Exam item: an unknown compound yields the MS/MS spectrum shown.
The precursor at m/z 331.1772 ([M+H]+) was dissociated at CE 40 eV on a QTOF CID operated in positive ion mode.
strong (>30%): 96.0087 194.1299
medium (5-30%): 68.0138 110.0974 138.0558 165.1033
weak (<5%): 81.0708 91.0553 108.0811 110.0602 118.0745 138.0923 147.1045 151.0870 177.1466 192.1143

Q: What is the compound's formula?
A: C17H22N4O3
Q: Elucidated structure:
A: Cc1noc(C23CCCC2CN(C(=O)c2conc2C(C)C)C3)n1
